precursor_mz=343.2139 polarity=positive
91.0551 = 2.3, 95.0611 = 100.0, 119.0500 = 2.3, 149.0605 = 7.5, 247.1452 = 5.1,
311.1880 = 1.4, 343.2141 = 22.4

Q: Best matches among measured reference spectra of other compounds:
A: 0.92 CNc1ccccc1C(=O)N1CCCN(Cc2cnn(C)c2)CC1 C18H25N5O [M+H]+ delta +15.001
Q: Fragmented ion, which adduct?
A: [M+H]+
Q: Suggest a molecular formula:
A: C19H26N4O2
Q: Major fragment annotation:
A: 247.1452 C14H19N2O2+, 149.0605 C9H9O2+, 95.0611 C5H7N2+
Q: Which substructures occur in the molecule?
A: amide, methoxy, tertiary amine, benzene ring, pyrazole
Q: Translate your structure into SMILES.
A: COCc1ccccc1C(=O)N1CCCN(Cc2cnn(C)c2)CC1
Q: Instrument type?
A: Bruker timsTOF Pro 2
Q: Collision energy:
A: stepped 20/40/60 eV
Q: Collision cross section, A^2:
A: 176.4
